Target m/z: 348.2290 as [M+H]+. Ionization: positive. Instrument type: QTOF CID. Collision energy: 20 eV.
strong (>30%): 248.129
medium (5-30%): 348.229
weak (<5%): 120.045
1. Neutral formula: C19H29N3O3
2. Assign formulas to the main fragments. 248.129 C14H18NO3+; 120.045 C7H6NO+
3. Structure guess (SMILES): CCC(C)C(OC)C(=O)Nc1ccc(C(=O)N2CCN(C)CC2)cc1
